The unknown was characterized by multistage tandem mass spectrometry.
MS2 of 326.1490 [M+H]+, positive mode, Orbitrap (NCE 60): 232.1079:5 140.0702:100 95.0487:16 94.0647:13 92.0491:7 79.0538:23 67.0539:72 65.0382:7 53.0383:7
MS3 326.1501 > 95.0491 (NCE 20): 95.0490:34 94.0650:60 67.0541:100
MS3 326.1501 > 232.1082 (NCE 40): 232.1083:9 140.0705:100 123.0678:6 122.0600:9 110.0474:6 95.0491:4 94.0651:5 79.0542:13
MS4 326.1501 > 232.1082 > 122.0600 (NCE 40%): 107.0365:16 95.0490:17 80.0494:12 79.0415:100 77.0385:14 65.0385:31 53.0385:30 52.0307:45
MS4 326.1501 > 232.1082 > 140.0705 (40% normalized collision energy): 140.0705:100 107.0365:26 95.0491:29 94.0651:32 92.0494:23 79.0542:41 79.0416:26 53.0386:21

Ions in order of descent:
C18H20N3O3+ -(C12H13N3O2)-> C6H7O+
C18H20N3O3+ -(C6H6O)-> C12H14N3O2+ -(C5H6N2O)-> C7H8NO+
{"formula": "C18H19N3O3", "smiles": "COc1cccc(Cn2cccc(NC(=O)C3CC=CC3)c2=O)n1"}
